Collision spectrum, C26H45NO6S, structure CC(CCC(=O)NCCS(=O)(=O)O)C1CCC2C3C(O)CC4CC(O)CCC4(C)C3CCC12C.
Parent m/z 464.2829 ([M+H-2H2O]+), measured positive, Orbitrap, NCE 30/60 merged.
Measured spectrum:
(67.0539 m/z, 317) C5H7+
(81.0695 m/z, 460) C6H9+
(93.0694 m/z, 393) C7H9+
(95.0853 m/z, 420) C7H11+
(105.0695 m/z, 439) C8H9+
(107.0854 m/z, 331) C8H11+
(119.0852 m/z, 385) C9H11+
(126.0218 m/z, 999) C2H8NO3S+
(133.1011 m/z, 369) C10H13+
(201.1640 m/z, 674) C15H21+
(208.0640 m/z, 390) C7H14NO4S+
(215.1798 m/z, 512) C16H23+
